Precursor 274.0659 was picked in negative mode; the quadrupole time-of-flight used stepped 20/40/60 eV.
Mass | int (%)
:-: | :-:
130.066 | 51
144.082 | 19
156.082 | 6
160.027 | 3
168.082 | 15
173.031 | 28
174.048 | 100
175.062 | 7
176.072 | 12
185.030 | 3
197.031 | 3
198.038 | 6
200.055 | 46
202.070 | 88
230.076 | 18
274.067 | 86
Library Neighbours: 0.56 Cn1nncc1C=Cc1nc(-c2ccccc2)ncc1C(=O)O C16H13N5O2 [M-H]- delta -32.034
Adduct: [M-H]-
Formula: C13H13N3O2S
Name: 1-[(1,2,3-thiadiazol-5-yl)methyl]-1,2,3,4-tetrahydroquinoline-5-carboxylic acid
Smiles: O=C(O)c1cccc2c1CCCN2Cc1cnns1
